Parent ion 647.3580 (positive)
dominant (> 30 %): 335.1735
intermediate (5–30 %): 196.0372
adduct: [2M+Na]+
formula: C19H24N2O2
smiles: CC(C)CC1(CO)CCCN1C(=O)c1nccc2ccccc12
name: [1-(isoquinoline-1-carbonyl)-2-(2-methylpropyl)pyrrolidin-2-yl]methanol
instrument: Bruker timsTOF Pro 2
collision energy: stepped 20/40/60 eV
ccs: 258.1
